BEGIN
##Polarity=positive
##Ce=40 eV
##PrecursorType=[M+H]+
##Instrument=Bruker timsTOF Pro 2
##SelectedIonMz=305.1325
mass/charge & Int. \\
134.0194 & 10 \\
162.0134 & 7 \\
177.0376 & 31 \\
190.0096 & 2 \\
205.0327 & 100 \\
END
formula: C16H20N2O2S
smiles: COc1ccc2sc(C(=O)N(C)C3CCNC3)c(C)c2c1
